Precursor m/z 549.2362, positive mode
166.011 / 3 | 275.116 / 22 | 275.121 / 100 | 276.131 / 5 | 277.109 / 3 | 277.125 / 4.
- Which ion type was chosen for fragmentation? [2M+H]+
- Mass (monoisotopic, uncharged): 274.1140
- Give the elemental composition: C15H18N2OS
- Instrument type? Bruker timsTOF Pro 2
- Energy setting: 40 eV
- Collision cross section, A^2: 237.0
